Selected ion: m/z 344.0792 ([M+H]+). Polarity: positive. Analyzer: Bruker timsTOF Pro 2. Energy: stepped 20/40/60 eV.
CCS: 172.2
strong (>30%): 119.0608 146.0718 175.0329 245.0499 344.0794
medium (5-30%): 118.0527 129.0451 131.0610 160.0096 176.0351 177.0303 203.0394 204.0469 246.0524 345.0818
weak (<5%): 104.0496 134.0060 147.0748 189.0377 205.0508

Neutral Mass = 343.0715
Formula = C13H12F3N5OS
Smiles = Cn1c2ccccc2n2c(SCC(=O)NCC(F)(F)F)nnc12
